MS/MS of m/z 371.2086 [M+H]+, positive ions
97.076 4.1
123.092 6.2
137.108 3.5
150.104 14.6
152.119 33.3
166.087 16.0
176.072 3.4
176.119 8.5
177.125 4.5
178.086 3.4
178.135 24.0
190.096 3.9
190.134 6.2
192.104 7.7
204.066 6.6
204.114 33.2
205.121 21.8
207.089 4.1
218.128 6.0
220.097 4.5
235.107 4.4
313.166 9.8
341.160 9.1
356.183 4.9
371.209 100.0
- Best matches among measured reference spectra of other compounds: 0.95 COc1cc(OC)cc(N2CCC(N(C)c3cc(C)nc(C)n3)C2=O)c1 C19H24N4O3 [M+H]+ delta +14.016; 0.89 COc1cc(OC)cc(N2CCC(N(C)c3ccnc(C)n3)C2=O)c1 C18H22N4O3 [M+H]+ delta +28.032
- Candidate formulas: C12H28ClFN8O2 (+1.5 ppm), C20H26N4O3 (+2.2 ppm), C16H32ClFN2O4 (-5.8 ppm), C17H36ClO4P (-7.2 ppm), C15H24F2N8O (-7.5 ppm); 56 CHNOPSFCl formulas within 10 ppm
- Which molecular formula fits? C20H26N4O3
- Annotated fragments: 341.160 C18H21N4O3+; 313.166 C17H21N4O2+; 204.114 C11H14N3O+; 178.135 C10H16N3+; 176.119 C10H14N3+; 166.087 C9H12NO2+; 152.119 C8H14N3+; 150.104 C8H12N3+
- Please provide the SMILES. CCc1nc(C)cc(N(C)C2CCN(c3cc(OC)cc(OC)c3)C2=O)n1
- MS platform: Bruker timsTOF Pro 2
- CE: 40 eV
- Collision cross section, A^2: 198.3
